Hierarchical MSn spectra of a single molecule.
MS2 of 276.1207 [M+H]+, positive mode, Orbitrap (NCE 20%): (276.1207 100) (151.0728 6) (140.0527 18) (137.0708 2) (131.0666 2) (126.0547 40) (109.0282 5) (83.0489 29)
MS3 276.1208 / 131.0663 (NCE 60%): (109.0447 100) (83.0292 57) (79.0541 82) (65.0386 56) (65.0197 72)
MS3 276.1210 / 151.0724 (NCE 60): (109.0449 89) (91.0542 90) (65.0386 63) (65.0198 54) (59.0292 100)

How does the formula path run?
C13H17F3NO2+, minus C6H8FNO2 gives C7H9F2+
C13H17F3NO2+, minus C6H7NO2 gives C7H10F3+
{"formula": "C13H16F3NO2", "smiles": "Cc1cc(C(=O)NC2CCC(C(F)(F)F)CC2)co1", "name": "5-methyl-N-[4-(trifluoromethyl)cyclohexyl]furan-3-carboxamide"}
